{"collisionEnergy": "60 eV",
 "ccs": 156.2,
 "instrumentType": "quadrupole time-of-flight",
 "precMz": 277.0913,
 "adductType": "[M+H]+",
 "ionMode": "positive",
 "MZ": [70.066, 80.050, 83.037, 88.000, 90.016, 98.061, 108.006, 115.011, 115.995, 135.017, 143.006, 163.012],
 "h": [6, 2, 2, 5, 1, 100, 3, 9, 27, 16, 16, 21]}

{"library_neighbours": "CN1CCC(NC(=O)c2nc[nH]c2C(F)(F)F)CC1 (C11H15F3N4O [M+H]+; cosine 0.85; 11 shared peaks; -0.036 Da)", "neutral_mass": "276.0834", "candidate_formulas": "C13H13FN4S (-1.7 ppm), C7H12F4N4O3 (-1.9 ppm), C10H11F3N4O2 (+2.2 ppm), C6H18FN4O3PS (+6.9 ppm); 30 CHNOPSFCl formulas within 10 ppm", "formula": "C10H11F3N4O2", "smiles": "CN1CC(NC(=O)c2nc[nH]c2C(F)(F)F)CC1=O"}
